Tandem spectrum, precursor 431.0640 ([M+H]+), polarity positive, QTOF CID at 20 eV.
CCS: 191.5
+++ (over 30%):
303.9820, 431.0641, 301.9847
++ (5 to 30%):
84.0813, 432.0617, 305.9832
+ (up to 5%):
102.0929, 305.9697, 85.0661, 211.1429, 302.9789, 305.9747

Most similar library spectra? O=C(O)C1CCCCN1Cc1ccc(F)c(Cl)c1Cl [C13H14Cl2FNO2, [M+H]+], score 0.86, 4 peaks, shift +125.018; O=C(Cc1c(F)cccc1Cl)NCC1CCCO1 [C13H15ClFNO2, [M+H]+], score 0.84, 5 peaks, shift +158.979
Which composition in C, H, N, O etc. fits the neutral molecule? C17H23BrN2O4S
2D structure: N1(S(=O)(=O)c2ccc(Br)cc2)CCCCC1C(=O)NCC1CCCO1
